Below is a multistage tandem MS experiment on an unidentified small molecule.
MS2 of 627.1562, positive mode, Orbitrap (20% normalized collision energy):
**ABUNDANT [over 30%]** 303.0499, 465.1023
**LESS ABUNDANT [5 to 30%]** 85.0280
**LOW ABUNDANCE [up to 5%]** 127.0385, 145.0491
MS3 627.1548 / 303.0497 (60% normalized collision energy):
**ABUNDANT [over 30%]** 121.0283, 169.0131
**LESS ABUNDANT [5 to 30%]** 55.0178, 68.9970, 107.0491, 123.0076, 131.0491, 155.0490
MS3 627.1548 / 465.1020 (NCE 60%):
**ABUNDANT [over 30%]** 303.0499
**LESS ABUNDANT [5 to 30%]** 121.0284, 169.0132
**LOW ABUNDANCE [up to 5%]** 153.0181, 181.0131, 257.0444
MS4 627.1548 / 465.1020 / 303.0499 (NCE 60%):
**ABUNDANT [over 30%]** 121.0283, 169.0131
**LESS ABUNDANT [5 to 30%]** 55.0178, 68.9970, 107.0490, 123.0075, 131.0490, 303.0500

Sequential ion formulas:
C27H31O17+, minus C12H20O10 gives C15H11O7+
C27H31O17+, minus C6H10O5 gives C21H21O12+, minus C6H10O5 gives C15H11O7+
Adduct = [M+H]+
Formula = C27H30O17
Class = Phenylpropanoids and polyketides > Flavonoids
Np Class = Shikimates and Phenylpropanoids / Flavonoids / Flavonols
Smiles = O=c1c(OC2OC(CO)C(O)C(O)C2O)c(-c2ccc(O)cc2)oc2c(OC3OC(CO)C(O)C(O)C3O)c(O)cc(O)c12
Name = Linocinamarin
